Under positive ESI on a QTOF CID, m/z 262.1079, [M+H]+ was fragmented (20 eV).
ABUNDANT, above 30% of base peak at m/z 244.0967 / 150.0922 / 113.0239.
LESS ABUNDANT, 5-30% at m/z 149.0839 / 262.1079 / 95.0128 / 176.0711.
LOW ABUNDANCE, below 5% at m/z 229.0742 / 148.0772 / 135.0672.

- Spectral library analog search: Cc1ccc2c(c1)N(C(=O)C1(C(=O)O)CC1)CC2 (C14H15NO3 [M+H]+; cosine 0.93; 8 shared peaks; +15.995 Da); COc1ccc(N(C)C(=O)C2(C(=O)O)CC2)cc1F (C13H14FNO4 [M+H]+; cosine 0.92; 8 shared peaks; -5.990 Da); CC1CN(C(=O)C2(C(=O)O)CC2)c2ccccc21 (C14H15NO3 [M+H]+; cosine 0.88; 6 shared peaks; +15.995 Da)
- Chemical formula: C14H15NO4
- What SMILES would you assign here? N1(C(=O)C2(C(=O)O)CC2)CCc2cc(OC)ccc21
